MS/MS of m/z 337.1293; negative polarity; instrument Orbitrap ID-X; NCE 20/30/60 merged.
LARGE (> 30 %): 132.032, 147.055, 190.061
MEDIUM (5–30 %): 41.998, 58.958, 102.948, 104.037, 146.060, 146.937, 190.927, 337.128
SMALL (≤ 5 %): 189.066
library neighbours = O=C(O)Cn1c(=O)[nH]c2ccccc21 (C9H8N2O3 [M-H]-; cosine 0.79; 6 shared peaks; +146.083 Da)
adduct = [M-H]-
neutral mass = 338.1379
formula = C18H18N4O3
precursor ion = C18H17N4O3-
smiles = c1ccccc1CC(NC(=O)c1cnn2ccc(OC)cc12)C(N)=O
